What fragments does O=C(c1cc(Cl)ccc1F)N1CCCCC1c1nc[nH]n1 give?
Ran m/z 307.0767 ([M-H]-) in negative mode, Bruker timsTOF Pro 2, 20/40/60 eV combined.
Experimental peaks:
strong (>30%): 287.0702
medium (5-30%): 259.0784 260.0620 285.0555
weak (<5%): 233.0232 149.9986 231.0245
Ion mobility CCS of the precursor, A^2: 233.4
